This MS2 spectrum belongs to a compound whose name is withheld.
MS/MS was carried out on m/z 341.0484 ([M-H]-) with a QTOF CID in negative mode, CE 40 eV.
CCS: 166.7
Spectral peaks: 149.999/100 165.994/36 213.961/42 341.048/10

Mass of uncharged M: 342.0553
Mass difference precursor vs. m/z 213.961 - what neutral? C6H11N2O
Formula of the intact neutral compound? C13H15ClN4O3S
Equivalents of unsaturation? 8
Please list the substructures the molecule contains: amide, sulfonamide, pyridine, pyrrolidine, aryl chloride
Structure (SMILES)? CC(=O)NC1CCN(S(=O)(=O)c2c[nH]c3ncc(Cl)cc23)C1
